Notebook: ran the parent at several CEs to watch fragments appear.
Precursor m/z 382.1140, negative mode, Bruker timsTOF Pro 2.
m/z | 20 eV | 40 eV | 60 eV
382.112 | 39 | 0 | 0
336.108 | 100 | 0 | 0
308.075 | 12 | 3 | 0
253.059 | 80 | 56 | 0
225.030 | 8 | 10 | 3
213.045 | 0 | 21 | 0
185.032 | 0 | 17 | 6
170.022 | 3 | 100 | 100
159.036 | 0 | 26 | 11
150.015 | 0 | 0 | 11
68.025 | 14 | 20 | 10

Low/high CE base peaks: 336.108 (C15H13F3N5O-) / 170.022 (C8H3F3N-).
Adduct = [M+HCOO]-
Fragments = 336.108 C15H13F3N5O-; 253.059 C12H8F3N2O-; 185.032 C8H4F3N2-; 170.022 C8H3F3N-; 159.036 C9H4FN2-; 150.015 C8H2F2N-; 68.025 C2H2N3-
Formula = C15H14F3N5O
Smiles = N#Cc1cc(N2CCC(O)(Cn3ccnn3)C2)ccc1C(F)(F)F
Name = 5-{3-hydroxy-3-[(1H-1,2,3-triazol-1-yl)methyl]pyrrolidin-1-yl}-2-(trifluoromethyl)benzonitrile
